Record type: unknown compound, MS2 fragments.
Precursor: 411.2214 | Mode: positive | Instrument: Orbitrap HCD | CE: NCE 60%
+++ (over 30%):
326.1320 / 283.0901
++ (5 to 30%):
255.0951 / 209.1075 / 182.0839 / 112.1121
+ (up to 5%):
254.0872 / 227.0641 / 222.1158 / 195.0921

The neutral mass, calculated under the [M+H]+ assumption, is 411.2214 - 1.0073 = 410.2141 Da.
We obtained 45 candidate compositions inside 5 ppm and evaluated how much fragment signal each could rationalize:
C23H30N4OS +0.2 ppm, 100%
C15H26N10O4 +0.7 ppm, 93%
C13H28F2N10OS +1.2 ppm, 95%
C21H32FN2O3P +1.6 ppm, 93%
Fragment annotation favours C23H30N4OS, with a +0.2 ppm error and RDBE of 11.
Can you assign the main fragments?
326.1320 C18H20N3OS+, loss of piperidine (C5H11N)
283.0901 C16H15N2OS+, loss of C7H16N2
255.0951 C15H15N2S+, loss of C8H16N2O
222.1158 C15H14N2+, loss of C8H17N2OS
209.1075 C14H13N2+, loss of C9H18N2OS
182.0839 C12H10N2+, loss of C11H21N2OS
112.1121 C7H14N+, loss of C16H17N3OS
Fragment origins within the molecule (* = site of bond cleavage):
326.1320 *CCNC(=O)c1ccc(-c2ccc(N3CCSCC3)nc2)cc1
283.0901 *C(=O)c1ccc(-c2ccc(N3CCSCC3)nc2)cc1
255.0951 *c1ccc(-c2ccc(N3CCSCC3)nc2)cc1
112.1121 *CCN1CCCCC1
It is N-[2-(PIPERIDIN-1-YL)ETHYL]-4-[6-(THIOMORPHOLIN-4-YL)PYRIDIN-3-YL]BENZAMIDE, C23H30N4OS; SMILES string O=C(NCCN1CCCCC1)c1ccc(-c2ccc(N3CCSCC3)nc2)cc1.
